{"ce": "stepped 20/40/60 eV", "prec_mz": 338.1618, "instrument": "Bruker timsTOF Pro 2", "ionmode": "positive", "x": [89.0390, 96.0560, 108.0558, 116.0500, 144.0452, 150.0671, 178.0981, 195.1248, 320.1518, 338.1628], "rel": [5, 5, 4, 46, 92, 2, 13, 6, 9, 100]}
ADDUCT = [M+H]+
NEUTRAL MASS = 337.1539
PRECURSOR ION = C18H20N5O2+
FRAGMENTS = 320.1518 C18H18N5O+; 195.1248 C9H15N4O+; 178.0981 C9H12N3O+; 144.0452 C9H6NO+; 116.0500 C8H6N+
NEUTRAL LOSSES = H2O (water) to 320.1518
FORMULA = C18H19N5O2
RDBE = 12
GROUPS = amide; aniline nitrogen; benzene ring; indole; pyrimidine
SMILES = O=C(NC1CCOCC1Nc1ccncn1)c1cccc2[nH]ccc12
